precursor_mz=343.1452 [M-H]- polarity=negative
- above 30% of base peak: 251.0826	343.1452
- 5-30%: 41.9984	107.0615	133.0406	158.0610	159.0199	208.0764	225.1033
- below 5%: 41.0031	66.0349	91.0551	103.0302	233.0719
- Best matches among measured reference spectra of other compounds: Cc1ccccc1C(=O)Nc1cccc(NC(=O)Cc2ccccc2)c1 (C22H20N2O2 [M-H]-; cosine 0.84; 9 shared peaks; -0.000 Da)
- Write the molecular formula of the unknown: C22H20N2O2
- Which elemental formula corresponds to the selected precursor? C22H19N2O2-
- Which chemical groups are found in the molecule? amide, benzene ring
- Resolved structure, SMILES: Cc1ccc(C(=O)Nc2cccc(NC(=O)c3ccc(C)cc3)c2)cc1
- Instrument: Orbitrap ID-X, MSn scans merged into one pseudo-MS2
- Collision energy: NCE 20/40/60 merged
